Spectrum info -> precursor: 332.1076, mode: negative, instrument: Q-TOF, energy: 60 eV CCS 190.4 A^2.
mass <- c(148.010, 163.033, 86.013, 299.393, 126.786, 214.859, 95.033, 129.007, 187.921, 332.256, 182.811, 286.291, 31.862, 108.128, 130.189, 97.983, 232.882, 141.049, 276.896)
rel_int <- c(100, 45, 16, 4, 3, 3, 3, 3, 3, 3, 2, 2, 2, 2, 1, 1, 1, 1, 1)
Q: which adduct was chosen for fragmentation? [M-H]-
Formula: C16H19N3O3S
2D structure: Cn1cc(C(=O)NC2CCC(C(=O)O)CC2)c(-c2cccs2)n1
